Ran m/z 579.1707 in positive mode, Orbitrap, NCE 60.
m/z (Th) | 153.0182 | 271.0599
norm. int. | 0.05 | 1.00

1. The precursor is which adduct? [M+H]+
2. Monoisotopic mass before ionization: 578.1636
3. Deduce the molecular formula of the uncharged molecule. C27H30O14
4. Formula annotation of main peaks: 271.0599 C15H11O5+; 153.0182 C7H5O4+
5. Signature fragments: 153.0182 = flavonoid A-ring RDA ion (1,3A+)
6. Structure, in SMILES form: CC1OC(Oc2ccc(-c3cc(=O)c4c(O)cc(OC5OC(CO)C(O)C(O)C5O)cc4o3)cc2)C(O)C(O)C1O
